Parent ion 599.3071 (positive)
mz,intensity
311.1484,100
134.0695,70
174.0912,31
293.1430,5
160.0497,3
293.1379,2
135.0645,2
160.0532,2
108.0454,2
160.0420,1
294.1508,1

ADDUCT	[2M+Na]+
FORMULA	C15H20N4O2
PRECURSOR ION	C30H40N8NaO4+
FRAGMENTS	311.1484 C15H20N4NaO2+, 160.0497 C8H6N3O+, 134.0695 C5H9N3Na+
GROUPS	alcohol, urea, benzene ring, pyrazole
SMILES	Cc1cc(NC(=O)NC(CO)Cc2ccccc2)nn1C
INSTRUMENT	Bruker timsTOF Pro 2
COLLISION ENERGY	60 eV
CCS	250.5
